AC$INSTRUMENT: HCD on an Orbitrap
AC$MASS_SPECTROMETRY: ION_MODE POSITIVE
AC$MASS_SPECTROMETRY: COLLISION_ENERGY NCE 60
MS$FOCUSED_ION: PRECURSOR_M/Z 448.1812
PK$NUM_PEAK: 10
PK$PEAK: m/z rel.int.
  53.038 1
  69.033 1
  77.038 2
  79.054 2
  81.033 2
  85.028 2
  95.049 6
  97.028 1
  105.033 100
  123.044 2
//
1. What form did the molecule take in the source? [M+NH4]+
2. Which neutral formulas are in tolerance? C19H26O11 (-0.3 ppm), C25H28Cl2O2 (+1.7 ppm), C15H29Cl2FN6OS (-2.5 ppm), C20H22N4O7 (-3.4 ppm), C18H30ClF3N2S2 (-4.0 ppm); 104 CHNOPSFCl formulas within 5 ppm
3. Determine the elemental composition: C19H26O11
4. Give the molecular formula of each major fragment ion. 105.033 C7H5O+, 95.049 C6H7O+
5. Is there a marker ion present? 105.033 = benzoyl
6. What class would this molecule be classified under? Organic oxygen compounds > Organooxygen compounds > Carbohydrates and carbohydrate conjugates
7. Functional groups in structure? ester; alcohol; glycoside; benzene ring
8. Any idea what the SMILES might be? O=C(OCC1OC(OC2COC(CO)C(O)C2O)C(O)C(O)C1O)c1ccccc1
